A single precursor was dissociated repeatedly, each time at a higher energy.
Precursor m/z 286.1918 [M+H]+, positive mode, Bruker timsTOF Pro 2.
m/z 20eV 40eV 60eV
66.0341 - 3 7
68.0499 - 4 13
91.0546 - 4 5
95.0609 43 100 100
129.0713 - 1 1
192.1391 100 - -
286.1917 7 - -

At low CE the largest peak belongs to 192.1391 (C12H18NO+); by high CE, 95.0609 (C5H7N2+) is largest.
Fragments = 192.1391 C12H18NO+, 95.0609 C5H7N2+, 68.0499 C4H6N+
Formula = C17H23N3O
Smiles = Cc1n[nH]cc1CNCC1CCCOC1c1ccccc1
Name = [(3-methyl-1H-pyrazol-4-yl)methyl][(2-phenyloxan-3-yl)methyl]amine
